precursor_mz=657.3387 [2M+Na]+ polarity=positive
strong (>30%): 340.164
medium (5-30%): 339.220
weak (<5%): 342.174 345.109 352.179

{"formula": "C17H23N3O3", "precursor_ion": "C34H46N6NaO6+", "fragments": "340.164 C17H23N3NaO3+", "instrument": "Bruker timsTOF Pro 2", "collision_energy": "20 eV", "ccs": "258.5"}
